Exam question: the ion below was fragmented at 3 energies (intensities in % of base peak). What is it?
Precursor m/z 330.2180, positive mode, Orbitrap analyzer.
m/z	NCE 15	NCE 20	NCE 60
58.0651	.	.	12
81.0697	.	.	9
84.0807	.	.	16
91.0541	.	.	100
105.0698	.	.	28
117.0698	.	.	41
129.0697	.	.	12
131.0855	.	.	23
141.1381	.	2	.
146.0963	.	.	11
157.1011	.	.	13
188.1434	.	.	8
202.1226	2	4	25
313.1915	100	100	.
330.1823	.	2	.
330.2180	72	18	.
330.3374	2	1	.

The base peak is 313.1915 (C19H25N2O2+) when the collision energy is low and 91.0541 (C7H7+) when it is high.
ADDUCT	[M+H]+
FRAGMENTS	313.1915 C19H25N2O2+, 202.1226 C13H16NO+, 157.1011 C12H13+, 146.0963 C10H12N+, 131.0855 C10H11+, 129.0697 C10H9+, 117.0698 C9H9+, 105.0698 C8H9+
FORMULA	C19H27N3O2
SMILES	NC(=O)N1CCCC(C(=O)N2CCCC(c3ccccc3)CC2)C1
